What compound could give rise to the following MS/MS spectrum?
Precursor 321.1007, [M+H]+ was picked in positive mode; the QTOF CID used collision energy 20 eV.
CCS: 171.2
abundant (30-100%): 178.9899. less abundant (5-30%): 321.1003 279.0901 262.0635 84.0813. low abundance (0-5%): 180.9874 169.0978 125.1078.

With [M+H]+ as the ion type, we get M = 321.1007 - 1.0073 = 320.0934.
Elemental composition C16H17ClN2O3 (+2.0 ppm, RDBE 9), picked from 75 formulas within 10 ppm.
Interpreting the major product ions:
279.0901 C14H16ClN2O2+, loss of ketene (C2H2O)
262.0635 C14H13ClNO2+, loss of C2H5NO
178.9899 C9H4ClO2+, loss of C7H14N2O
84.0813 C5H10N+, loss of C11H8ClNO3; tetrahydropyridinium (piperidine type)
So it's CC(=O)NC1CCN(C(=O)c2c(Cl)oc3ccccc23)CC1, which fits C16H17ClN2O3.
